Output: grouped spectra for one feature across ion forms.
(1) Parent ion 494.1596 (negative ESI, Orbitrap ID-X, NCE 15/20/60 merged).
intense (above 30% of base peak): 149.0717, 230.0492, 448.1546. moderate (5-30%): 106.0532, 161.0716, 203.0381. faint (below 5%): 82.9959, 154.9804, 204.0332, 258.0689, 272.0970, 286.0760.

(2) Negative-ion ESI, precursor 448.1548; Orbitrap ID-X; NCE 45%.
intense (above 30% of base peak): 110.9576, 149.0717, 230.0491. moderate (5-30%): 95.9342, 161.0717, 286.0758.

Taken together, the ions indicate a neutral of 449.1614 from 494.1596 as [M+HCOO]-, 449.1621 from 448.1548 as [M-H]-.
Candidate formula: C24H24ClN5O2. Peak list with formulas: from the [M+HCOO]- precursor, 448.1546 C24H23ClN5O2-, 230.0492 C12H9ClN3-, 161.0716 C9H9N2O-, 149.0717 C8H9N2O-, 106.0532 C6H6N2-. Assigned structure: CC(=O)Nc1ccc(NC(=O)C2CCCN(c3ccc(-c4ccc(Cl)cc4)nn3)C2)cc1.
